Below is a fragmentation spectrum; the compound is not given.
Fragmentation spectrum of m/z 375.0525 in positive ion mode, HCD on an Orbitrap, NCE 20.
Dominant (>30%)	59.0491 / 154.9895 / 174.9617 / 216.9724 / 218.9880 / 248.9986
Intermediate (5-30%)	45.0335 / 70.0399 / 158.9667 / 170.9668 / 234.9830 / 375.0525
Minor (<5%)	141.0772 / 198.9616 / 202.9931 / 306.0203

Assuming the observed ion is [M+H]+, M is 375.0525 - 1.0073 = 374.0452 Da.
Taking C13H15ClN4O5S from the 92 candidates at 5 ppm (+0.1 ppm error, RDBE 8).
Key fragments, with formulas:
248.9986 C9H10ClO4S+, loss of C4H6N4O
218.9880 C8H8ClO3S+, loss of C5H8N4O2
216.9724 C8H6ClO3S+, loss of C5H10N4O2
174.9617 C6H4ClO2S+, loss of C7H12N4O3
170.9668 C7H4ClOS+, loss of C6H12N4O4
158.9667 C6H4ClOS+, loss of C7H12N4O4
59.0491 C3H7O+, loss of C10H9ClN4O4S
For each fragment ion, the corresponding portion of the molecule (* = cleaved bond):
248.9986 *S(=O)(=O)c1cc(Cl)ccc1OCCOC
218.9880 *CCOc1ccc(Cl)cc1S(*)(=O)=O
216.9724 *CCOc1ccc(Cl)cc1S(*)(=O)=O
174.9617 *c1ccc(Cl)cc1S(*)(=O)=O
Identified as COCCOc1ccc(Cl)cc1S(=O)(=O)NC(=O)Cn1cncn1 (molecular formula C13H15ClN4O5S).
